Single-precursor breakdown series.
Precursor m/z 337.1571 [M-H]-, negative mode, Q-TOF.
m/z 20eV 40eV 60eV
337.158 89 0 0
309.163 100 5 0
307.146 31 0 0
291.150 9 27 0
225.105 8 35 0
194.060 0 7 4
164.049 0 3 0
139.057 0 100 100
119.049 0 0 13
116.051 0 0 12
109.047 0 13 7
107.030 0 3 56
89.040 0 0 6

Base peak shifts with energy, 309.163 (C16H22FN2O3-) first, then 139.057 (C8H8FO-) at the top of the ramp.
Write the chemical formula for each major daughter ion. 309.163 C16H22FN2O3-, 307.146 C16H20FN2O3-, 225.105 C11H14FN2O2-, 139.057 C8H8FO-, 119.049 C8H7O-, 116.051 C8H6N-, 109.047 C7H6F-, 107.030 C7H4F-
Top-ranked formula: C17H23FN2O4
Compound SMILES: COCc1cc(CNC(=O)CN2CCCCC(O)C2=O)ccc1F
